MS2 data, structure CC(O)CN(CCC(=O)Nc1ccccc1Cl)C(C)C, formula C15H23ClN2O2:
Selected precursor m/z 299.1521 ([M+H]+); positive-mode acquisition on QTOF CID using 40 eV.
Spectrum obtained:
30-100% | 88.0760 [C4H10NO+], 130.1231 [C7H16NO+]
5-30% | 70.0656 [C4H8N+]
